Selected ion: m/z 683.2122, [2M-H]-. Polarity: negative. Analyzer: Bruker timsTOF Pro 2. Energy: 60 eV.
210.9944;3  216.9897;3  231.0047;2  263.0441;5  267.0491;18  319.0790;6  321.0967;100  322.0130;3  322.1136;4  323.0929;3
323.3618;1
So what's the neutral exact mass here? 342.1104
What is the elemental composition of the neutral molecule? C15H14F4N4O
Output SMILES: O=C(c1cc(C(F)(F)F)ccc1F)N1CCCCC1c1nc[nH]n1
